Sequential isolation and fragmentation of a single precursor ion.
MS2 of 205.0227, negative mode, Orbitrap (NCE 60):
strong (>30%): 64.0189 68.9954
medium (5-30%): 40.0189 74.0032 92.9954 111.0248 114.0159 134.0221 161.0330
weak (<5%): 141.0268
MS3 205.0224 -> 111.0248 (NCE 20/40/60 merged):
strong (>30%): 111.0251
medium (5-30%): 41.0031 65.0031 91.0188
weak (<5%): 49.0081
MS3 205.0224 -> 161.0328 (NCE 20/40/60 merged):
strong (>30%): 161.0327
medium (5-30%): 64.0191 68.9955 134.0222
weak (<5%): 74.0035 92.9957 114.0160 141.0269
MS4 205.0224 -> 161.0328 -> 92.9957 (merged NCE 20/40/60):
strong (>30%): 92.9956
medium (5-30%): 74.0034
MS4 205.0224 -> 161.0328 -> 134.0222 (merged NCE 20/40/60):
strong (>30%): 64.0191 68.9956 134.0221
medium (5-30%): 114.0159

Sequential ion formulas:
C7H4F3N2O2- -(CO2)-> C6H4F3N2- -(CHN)-> C5H3F3N-
Adduct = [M-H]-
Formula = C7H5F3N2O2
Name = 2-AMINO-4-(TRIFLUOROMETHYL)NICOTINIC ACID
Smiles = Nc1nccc(C(F)(F)F)c1C(=O)O
